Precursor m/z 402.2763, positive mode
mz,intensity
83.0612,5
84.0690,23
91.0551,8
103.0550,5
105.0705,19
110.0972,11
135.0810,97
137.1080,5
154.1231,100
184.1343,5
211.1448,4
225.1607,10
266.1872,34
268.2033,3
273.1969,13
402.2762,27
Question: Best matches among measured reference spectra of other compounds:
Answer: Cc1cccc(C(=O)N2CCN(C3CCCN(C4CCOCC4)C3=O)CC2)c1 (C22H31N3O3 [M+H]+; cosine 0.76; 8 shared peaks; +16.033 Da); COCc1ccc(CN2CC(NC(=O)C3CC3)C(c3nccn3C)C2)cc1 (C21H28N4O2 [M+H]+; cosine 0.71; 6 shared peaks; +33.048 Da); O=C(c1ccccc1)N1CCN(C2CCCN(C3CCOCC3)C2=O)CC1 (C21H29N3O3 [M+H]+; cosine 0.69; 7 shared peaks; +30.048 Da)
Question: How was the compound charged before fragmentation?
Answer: [M+H]+
Question: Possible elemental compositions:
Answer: C18H38F3N3OS (+0.6 ppm), C23H35N3O3 (+2.9 ppm), C21H32FN7 (-3.2 ppm), C13H33F2N9O3 (+3.9 ppm); 31 CHNOPSFCl formulas within 10 ppm
Question: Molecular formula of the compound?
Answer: C23H35N3O3
Question: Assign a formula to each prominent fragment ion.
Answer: 266.1872 C14H24N3O2+, 154.1231 C9H16NO+, 135.0810 C9H11O+
Question: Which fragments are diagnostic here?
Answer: 91.0551 = benzyl/tropylium
Question: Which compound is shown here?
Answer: 3-(4-{[4-(methoxymethyl)phenyl]methyl}piperazin-1-yl)-1-(oxan-4-yl)piperidin-2-one
Question: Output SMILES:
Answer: N1(C2CCOCC2)CCCC(N2CCN(Cc3ccc(COC)cc3)CC2)C1=O
Question: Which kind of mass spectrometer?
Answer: Bruker timsTOF Pro 2
Question: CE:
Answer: 40 eV
Question: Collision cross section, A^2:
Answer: 197.9
